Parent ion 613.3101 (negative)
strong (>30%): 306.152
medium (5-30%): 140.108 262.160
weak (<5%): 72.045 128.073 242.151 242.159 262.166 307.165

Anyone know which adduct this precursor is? [2M-H]-
Neutral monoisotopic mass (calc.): 307.1584
So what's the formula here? C17H22FNO3
Predicted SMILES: CC(CCc1ccccc1F)C(=O)N1CCCC(C(=O)O)C1
Which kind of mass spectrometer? Bruker timsTOF Pro 2
Collision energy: stepped 20/40/60 eV
CCS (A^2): 241.3
